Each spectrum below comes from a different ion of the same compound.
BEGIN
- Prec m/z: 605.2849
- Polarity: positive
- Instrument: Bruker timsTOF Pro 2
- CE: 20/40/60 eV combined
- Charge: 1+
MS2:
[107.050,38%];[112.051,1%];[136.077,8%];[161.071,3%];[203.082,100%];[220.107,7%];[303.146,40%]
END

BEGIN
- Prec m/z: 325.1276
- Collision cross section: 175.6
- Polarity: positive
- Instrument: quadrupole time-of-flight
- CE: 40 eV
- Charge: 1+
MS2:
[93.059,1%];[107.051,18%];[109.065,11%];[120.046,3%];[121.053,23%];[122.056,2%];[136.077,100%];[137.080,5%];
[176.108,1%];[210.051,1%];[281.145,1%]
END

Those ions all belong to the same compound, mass 302.1388 from 605.2849 as [2M+H]+, 302.1384 from 325.1276 as [M+Na]+.
Formula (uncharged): C15H18N4O3. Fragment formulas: from the [M+Na]+ precursor, 136.077 C8H10NO+, 109.065 C7H9O+, 107.051 C7H7O+. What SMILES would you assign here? COc1ccccc1C(NC(=O)NC1CC1)c1noc(C)n1.
